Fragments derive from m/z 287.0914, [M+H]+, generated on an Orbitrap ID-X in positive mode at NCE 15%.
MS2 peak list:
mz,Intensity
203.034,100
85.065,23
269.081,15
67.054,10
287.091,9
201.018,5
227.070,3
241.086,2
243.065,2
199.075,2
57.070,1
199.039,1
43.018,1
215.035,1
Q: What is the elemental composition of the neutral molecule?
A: C16H14O5
Q: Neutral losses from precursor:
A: H2O (water) to 269.081
Q: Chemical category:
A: Coumarins and derivatives / Furanocoumarins
Q: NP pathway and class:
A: Shikimates and Phenylpropanoids / Coumarins / Furocoumarins
Q: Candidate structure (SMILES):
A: CC1(C)OC1COc1c2occc2cc2ccc(=O)oc12
Q: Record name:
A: Heraclenin
Q: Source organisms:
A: Prangos uloptera, Ammi majus, Stauranthus perforatus, Phebalium filifolium and 14 more
